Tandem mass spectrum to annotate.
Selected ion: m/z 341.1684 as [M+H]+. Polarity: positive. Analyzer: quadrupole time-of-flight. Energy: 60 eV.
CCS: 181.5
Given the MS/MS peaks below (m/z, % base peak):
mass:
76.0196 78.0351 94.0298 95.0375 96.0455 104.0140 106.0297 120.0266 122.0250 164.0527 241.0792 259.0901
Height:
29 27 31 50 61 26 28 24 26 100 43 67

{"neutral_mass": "340.1598", "precursor_ion": "C17H23F2N2O3+", "formula": "C17H22F2N2O3", "rdbe": "7", "smiles": "O=C(c1ccnc(OC2CCCCC2)c1)N1CCOC(C(F)F)C1"}
